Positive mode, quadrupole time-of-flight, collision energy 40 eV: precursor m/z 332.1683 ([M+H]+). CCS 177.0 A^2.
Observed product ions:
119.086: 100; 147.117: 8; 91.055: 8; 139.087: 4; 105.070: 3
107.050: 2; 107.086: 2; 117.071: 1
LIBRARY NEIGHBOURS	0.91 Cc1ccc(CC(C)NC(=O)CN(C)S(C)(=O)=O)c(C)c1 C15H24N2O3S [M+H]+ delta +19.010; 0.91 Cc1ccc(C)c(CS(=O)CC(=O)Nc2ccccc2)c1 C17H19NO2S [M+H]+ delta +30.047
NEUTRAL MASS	331.1606
CANDIDATE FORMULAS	C19H25NO2S (+1.3 ppm), C11H24ClF2N5O2 (+7.1 ppm), C12H25F3N3O2P (-7.9 ppm), C19H22FNO3 (+8.0 ppm); 40 CHNOPSFCl formulas within 10 ppm
FORMULA	C19H25NO2S
DIAGNOSTIC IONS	91.055 = benzyl/tropylium
SMILES	Cc1cc(C)ccc1CC(C)NCc1ccc(S(C)(=O)=O)cc1
